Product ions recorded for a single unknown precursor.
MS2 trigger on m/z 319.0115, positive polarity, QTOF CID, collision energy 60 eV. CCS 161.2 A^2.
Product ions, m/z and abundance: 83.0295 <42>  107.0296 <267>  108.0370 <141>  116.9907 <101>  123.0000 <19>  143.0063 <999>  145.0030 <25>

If [M+H]+ is correct, the neutral compound is 319.0115 - 1.0073 = 318.0042 Da.
Taking C12H9ClF2N2O2S from the 91 candidates at 10 ppm (+0.3 ppm error, RDBE 8).
Formulas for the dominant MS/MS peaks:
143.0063 C7H5ClF+, loss of C5H5FN2O2S
108.0370 C7H5F+, loss of C5H5ClFN2O2S
107.0296 C7H4F+, loss of C5H6ClFN2O2S
Fragment-to-structure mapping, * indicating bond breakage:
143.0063 *Cc1ccc(F)c(Cl)c1
108.0370 *Cc1ccc(F)c(*)c1
107.0296 *Cc1ccc(F)c(*)c1
On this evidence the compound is 1-(3-chloro-4-fluorophenyl)-N-(3-fluoropyridin-4-yl)methanesulfonamide (C12H9ClF2N2O2S), SMILES O=S(=O)(Cc1ccc(F)c(Cl)c1)Nc1ccncc1F.
Be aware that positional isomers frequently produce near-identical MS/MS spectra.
